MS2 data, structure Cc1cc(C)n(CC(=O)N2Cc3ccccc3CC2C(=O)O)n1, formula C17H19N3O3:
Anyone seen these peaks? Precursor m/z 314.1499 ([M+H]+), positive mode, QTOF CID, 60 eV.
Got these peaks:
68.0506,14
77.0392,6
79.0553,15
80.0502,12
81.0704,3
82.0662,14
92.0499,3
103.0545,5
105.0705,8
109.0764,100
115.0546,12
117.0579,12
130.0658,53
132.0814,24
CCS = 172.3
